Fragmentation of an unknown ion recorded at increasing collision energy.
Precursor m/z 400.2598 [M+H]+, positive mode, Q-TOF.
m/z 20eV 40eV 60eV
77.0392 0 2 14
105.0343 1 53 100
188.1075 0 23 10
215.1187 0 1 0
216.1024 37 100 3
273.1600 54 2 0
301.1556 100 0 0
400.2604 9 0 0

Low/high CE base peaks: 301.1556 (C17H21N2O3+) / 105.0343 (C7H5O+).
1. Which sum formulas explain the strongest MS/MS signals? 301.1556 C17H21N2O3+; 273.1600 C16H21N2O2+; 216.1024 C13H14NO2+; 188.1075 C12H14NO+; 105.0343 C7H5O+; 77.0392 C6H5+
2. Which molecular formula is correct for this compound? C23H33N3O3
3. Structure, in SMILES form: c1ccc(C(=O)N2CCCC(C(=O)NC(C)(C)C(=O)NCC3CCCC3)C2)cc1
